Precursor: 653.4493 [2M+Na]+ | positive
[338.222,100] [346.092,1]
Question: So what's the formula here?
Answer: C19H29N3O
Question: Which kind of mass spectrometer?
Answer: Bruker timsTOF Pro 2
Question: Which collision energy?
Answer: 40 eV
Question: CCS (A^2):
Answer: 257.9
